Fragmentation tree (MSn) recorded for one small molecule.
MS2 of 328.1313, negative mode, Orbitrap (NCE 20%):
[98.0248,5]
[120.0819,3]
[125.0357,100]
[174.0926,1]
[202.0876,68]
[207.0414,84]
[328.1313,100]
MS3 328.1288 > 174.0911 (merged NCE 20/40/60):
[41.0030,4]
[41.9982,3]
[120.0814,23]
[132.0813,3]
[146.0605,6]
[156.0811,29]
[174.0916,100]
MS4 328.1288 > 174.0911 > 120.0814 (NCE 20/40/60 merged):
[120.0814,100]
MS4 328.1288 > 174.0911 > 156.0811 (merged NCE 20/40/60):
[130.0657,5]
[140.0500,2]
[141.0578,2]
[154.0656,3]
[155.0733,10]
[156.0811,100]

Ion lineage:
C17H18N3O4- -(C6H6N2O3)-> C11H12NO- -(C3H2O)-> C8H10N-
C17H18N3O4- -(C6H6N2O3)-> C11H12NO- -(H2O)-> C11H10N-
{"adduct": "[M-H]-", "formula": "C17H19N3O4", "smiles": "Cc1ccc(NC(=O)CCC(=O)NNC(=O)c2ccco2)c(C)c1"}
